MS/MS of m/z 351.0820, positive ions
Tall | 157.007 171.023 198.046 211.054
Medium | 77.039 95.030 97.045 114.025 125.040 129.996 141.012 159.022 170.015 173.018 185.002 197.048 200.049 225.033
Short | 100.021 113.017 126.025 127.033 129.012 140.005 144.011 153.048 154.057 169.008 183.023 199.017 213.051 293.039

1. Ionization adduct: [M+H]+
2. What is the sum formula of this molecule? C16H15FN2O4S
3. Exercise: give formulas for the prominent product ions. 185.002 C6H5N2O3S+; 159.022 C5H7N2O2S+; 157.007 C5H5N2O2S+; 141.012 C5H5N2OS+; 125.040 C7H6FO+; 114.025 C4H6N2S+; 97.045 C6H6F+; 95.030 C6H4F+
4. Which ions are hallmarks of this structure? 77.039 = phenyl
5. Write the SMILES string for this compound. O=C(COc1ccccc1F)Nc1nc(C)c(C(=O)OCC=C)s1
6. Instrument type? Bruker timsTOF Pro 2
7. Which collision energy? 40 eV
8. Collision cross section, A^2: 181.9
